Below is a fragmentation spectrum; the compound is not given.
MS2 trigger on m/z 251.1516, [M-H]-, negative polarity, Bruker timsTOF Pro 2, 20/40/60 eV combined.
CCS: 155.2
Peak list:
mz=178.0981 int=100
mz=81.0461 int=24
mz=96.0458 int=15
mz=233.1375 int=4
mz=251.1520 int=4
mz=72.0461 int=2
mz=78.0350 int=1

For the [M-H]- case the neutral comes to 251.1516 + 1.0073 = 252.1589 Da.
Formula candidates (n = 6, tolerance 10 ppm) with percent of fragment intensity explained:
C12H20N4O2 +1.0 ppm, 97%
C9H21FN4O3 -3.5 ppm, 1%
C10H25N2O3P -5.6 ppm, 1%
C11H24O6 +6.3 ppm, 3%
The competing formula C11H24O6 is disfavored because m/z 81.0461, explained by C12H20N4O2 as C4H5N2-, is not a subformula ion of it.
Fragment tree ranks C12H20N4O2 first (+1.0 ppm, RDBE 5).
Top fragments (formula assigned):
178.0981 C9H12N3O-, loss of C3H7NO
96.0458 C5H6NO-, loss of C7H13N3O
81.0461 C4H5N2-, loss of C8H14N2O2
Fragmentation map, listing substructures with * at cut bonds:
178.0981 *C1(O)CCCN(Cc2cc[nH]n2)C1
96.0458 *N1CCCC(*)(O)C1
81.0461 *Cc1cc[nH]n1
Annotation: CNC(=O)CC1(O)CCCN(Cc2cc[nH]n2)C1, C12H20N4O2
